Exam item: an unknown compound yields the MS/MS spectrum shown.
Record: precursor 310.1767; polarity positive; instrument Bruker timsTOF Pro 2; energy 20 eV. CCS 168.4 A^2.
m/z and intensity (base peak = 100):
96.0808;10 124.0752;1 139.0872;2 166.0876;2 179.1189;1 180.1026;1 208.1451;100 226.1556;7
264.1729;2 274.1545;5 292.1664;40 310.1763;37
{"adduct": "[M+H]+", "precursor_ion": "C15H24N3O4+", "neutral_losses": "H2O (water) to 292.1664; H4O2 (two waters) to 274.1545", "formula": "C15H23N3O4", "rdbe": "6", "smiles": "CC(C)c1noc(CC2(O)CCCN(C(=O)C3(O)CC3)C2)n1"}
